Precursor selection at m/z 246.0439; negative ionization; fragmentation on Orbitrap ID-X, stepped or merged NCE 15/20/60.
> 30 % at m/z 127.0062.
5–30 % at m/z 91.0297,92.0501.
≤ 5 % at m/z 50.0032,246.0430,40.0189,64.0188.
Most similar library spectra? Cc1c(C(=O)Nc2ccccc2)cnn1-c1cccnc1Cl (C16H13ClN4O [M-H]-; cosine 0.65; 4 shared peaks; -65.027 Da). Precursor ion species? [M-H]-. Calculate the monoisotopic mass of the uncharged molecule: 247.0512. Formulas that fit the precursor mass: C12H10ClN3O (-0.3 ppm), C11H10N3O2P (+0.5 ppm), C7H7F2N5O3 (-2.1 ppm), C10H6FN5O2 (+2.5 ppm); 11 CHNOPSFCl formulas within 5 ppm. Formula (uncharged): C12H10ClN3O. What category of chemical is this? Organoheterocyclic compounds > Pyridines and derivatives > Halopyridines. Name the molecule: Forchlorfenuron. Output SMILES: O=C(Nc1ccccc1)Nc1ccnc(Cl)c1.
